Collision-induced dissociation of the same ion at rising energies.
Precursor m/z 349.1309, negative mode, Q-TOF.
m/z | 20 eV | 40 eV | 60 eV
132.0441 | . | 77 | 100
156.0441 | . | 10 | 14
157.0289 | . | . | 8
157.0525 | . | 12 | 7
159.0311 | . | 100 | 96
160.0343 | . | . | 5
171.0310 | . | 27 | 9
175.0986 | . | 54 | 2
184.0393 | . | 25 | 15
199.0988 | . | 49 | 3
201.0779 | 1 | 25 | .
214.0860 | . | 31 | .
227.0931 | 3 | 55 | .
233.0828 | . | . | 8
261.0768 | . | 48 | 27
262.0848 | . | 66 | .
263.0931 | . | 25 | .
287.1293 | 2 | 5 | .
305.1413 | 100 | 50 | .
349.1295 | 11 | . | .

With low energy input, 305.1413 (C18H17N4O-) is the prominent product ion; with high energy input, 132.0441 (C8H6NO-) is.
{"adduct": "[M-H]-", "fragments": "305.1413 C18H17N4O-; 263.0931 C15H11N4O-; 261.0768 C15H9N4O-; 227.0931 C12H11N4O-; 201.0779 C10H9N4O-; 199.0988 C11H11N4-; 175.0986 C9H11N4-; 171.0310 C8H3N4O-", "formula": "C19H18N4O3", "smiles": "CC(C)n1ncc2cc(NC(=O)C3Cc4ccccc4C(=O)O3)cnc21"}
